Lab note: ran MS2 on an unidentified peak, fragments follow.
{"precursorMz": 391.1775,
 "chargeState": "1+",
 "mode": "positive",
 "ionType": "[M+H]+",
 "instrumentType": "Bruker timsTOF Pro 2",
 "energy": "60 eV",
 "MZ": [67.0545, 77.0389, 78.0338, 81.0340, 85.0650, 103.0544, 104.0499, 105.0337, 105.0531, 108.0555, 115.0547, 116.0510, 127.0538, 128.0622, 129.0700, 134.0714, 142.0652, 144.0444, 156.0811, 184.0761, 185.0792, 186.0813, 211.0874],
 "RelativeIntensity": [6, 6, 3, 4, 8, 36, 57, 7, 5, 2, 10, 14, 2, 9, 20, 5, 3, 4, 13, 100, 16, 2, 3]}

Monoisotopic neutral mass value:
390.1692
Give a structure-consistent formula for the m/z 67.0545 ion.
C5H7+
Any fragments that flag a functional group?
77.0389 = phenyl
Molecular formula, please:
C22H22N4O3
Output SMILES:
O=C(c1nc(-c2ccccc2)oc1C1CC1)N(CC1CCCO1)c1ccnnc1
Title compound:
5-cyclopropyl-N-[(oxolan-2-yl)methyl]-2-phenyl-N-(pyridazin-4-yl)-1,3-oxazole-4-carboxamide
